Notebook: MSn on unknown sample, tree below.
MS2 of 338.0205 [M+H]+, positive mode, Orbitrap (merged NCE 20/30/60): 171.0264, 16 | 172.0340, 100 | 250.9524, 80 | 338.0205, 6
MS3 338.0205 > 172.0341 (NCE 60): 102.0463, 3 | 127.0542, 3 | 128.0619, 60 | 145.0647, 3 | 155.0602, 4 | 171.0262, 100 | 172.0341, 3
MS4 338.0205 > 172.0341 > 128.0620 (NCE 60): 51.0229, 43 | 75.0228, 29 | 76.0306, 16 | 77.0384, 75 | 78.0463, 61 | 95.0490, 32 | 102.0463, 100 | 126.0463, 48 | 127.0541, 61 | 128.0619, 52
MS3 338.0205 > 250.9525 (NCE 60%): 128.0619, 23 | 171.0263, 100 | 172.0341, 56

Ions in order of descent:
C15H17BrNOS+ -(C4H9BrNO)-> C11H8S+ -(CS)-> C10H8+
C15H17BrNOS+ -(C4H9NO)-> C11H8BrS+
formula	C15H16BrNOS
smiles	Brc1cc(CN2CCOCC2)c(-c2ccccc2)s1
